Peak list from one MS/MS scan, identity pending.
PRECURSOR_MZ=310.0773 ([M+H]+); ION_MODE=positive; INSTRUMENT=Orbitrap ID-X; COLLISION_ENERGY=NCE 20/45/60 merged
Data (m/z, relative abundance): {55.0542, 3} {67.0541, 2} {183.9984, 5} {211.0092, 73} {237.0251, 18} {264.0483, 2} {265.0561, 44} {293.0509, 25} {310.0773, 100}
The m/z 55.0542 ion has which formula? C4H7+. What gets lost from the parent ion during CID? H3N (ammonia) to 293.0509; CH3NO (formamide (or NH3 + CO)) to 265.0561. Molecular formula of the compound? C14H16ClN3OS. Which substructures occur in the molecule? amide, aniline nitrogen, benzene ring, piperidine, thiazole, aryl chloride. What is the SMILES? Cc1cc(Cl)cc2sc(N3CCC(C(N)=O)CC3)nc12. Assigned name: 1-(6-Chloro-4-methyl-1,3-benzothiazol-2-yl)piperidine-4-carboxamide.
